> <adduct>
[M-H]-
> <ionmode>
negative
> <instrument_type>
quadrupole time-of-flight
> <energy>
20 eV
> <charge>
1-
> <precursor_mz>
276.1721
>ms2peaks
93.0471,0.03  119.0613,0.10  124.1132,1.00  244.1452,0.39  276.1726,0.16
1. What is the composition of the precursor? C15H22N3O2-
2. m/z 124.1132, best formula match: C8H14N-
3. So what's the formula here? C15H23N3O2
4. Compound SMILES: COCCN(C(=O)Nc1cccnc1)C1CCCC1C
